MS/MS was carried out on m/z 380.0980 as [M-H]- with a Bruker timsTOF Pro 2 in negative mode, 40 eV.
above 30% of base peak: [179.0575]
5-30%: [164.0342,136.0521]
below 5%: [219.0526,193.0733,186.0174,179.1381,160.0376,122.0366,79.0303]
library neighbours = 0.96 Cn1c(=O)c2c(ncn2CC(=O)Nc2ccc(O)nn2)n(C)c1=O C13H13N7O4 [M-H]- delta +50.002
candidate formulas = C16H14F3N5O3 (+1.1 ppm), C14H14ClF2N9 (+6.3 ppm), C21H14F3N3O (-9.5 ppm); 130 CHNOPSFCl formulas within 10 ppm
formula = C16H14F3N5O3
fragments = 179.0575 C7H7N4O2-
smiles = Cn1c(=O)c2c(ncn2CC(=O)Nc2ccc(C(F)(F)F)cc2)n(C)c1=O
